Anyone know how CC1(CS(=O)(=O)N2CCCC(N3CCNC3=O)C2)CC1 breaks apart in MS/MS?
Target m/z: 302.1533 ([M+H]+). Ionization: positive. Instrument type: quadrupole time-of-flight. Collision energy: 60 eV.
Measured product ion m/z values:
80.0490 5
82.0647 3
84.0810 100
87.0559 6
95.0726 3
96.0808 8
121.0764 4
142.0554 3
153.1041 5
164.0823 22
170.1284 6
Collision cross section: 166.4
